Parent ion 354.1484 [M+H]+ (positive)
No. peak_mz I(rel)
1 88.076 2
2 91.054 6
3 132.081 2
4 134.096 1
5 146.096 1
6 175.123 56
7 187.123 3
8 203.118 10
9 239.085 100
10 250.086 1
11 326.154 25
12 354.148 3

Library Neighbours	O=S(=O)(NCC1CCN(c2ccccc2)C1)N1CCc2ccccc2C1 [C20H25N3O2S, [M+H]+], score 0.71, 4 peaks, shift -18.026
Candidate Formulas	C16H23N3O4S (+0.6 ppm), C16H21ClFN5O (-2.1 ppm), C14H25FNO6P (+2.2 ppm), C9H17F6N7O (+3.5 ppm), C17H24FN3S2 (+4.4 ppm); 34 CHNOPSFCl formulas within 5 ppm
Formula	C16H23N3O4S
Neutral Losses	CO (carbon monoxide) to 326.154
Diagnostic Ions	91.054 = benzyl/tropylium
Smiles	O=C1NCCCN(S(=O)(=O)N2CCOCC2)C1Cc1ccccc1
Instrument	Orbitrap ID-X
Collision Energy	NCE 20%
